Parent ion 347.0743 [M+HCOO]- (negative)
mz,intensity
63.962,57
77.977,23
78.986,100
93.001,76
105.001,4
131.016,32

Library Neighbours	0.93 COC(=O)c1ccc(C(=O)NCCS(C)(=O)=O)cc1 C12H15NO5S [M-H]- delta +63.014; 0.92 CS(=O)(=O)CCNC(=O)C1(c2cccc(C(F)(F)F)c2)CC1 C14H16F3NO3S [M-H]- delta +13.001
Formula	C12H18N2O3S2
Precursor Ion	C13H19N2O5S2-
Fragments	131.016 C5H7O2S-, 93.001 C2H5O2S-, 78.986 CH3O2S-, 77.977 CH2O2S-, 63.962 O2S-
Smiles	O=C(NCCc1cccs1)NC1CCCS(=O)(=O)C1
Instrument	Bruker timsTOF Pro 2
Collision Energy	60 eV
Ccs	183.4
